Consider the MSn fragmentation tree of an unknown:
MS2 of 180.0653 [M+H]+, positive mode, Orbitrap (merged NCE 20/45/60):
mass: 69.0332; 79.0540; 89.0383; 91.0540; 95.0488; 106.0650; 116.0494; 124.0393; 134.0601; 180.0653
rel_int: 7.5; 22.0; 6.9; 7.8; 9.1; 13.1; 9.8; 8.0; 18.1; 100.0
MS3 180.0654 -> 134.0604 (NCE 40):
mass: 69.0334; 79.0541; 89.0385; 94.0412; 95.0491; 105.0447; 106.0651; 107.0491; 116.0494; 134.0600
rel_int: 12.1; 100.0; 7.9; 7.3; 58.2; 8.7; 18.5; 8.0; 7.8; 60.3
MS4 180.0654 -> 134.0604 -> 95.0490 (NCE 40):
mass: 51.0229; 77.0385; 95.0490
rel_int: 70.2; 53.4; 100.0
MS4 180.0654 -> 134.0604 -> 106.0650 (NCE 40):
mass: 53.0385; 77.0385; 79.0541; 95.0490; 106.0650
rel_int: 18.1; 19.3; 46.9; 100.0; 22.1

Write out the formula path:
C9H10NO3+ -(CH2O2)-> C8H8NO+ -(C2HN)-> C6H7O+
C9H10NO3+ -(CH2O2)-> C8H8NO+ -(CO)-> C7H8N+
- Give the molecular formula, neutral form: C9H9NO3
- Inferred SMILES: O=C(O)c1cc(C2CC2)[nH]c(=O)c1
